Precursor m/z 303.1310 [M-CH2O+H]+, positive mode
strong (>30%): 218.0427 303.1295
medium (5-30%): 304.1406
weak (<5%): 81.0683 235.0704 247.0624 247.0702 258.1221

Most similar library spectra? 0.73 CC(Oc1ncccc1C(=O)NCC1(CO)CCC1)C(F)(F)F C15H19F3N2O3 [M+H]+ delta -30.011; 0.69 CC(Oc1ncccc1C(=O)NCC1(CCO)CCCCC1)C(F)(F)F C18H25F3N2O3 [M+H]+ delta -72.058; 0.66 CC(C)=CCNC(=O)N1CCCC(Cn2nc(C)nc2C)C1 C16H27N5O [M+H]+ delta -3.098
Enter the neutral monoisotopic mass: 332.1348
Chemical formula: C15H19F3N2O3
Identify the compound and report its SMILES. CC(Oc1ncccc1C(=O)NCC1(CCO)CC1)C(F)(F)F
Which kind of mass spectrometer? Bruker timsTOF Pro 2
Collision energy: 20 eV
Collision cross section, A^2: 162.0
